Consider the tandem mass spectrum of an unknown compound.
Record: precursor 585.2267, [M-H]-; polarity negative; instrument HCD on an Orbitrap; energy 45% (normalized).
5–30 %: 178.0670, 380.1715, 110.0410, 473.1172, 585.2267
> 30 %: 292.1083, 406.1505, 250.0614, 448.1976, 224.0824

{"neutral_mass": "586.2340", "precursor_ion": "C31H30FN6O5-", "fragments": "406.1505 C21H20N5O4-; 292.1083 C17H14N3O2-; 250.0614 C14H8N3O2-", "formula": "C31H31FN6O5", "rdbe": "19", "groups": "amide; tertiary amine; benzene ring; pyridine; morpholine; aryl fluoride", "smiles": "O=C(NCCN1CCOCC1)c1cc2c(Oc3ccc(NC(=O)C4(C(=O)Nc5ccc(F)cc5)CC4)cc3)ccnc2[nH]1", "name": "Tyrosine kinase inhibitor"}
